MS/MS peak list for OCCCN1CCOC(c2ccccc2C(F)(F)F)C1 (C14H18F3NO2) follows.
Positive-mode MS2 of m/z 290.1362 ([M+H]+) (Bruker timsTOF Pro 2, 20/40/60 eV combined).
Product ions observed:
strong [> 30 %]:
290.1383
medium [5–30 %]:
128.0506 / 133.0456 / 148.0566 / 153.0520 / 200.0692 / 246.1110
weak [≤ 5 %]:
173.0583 / 180.0630 / 182.0784 / 198.0535
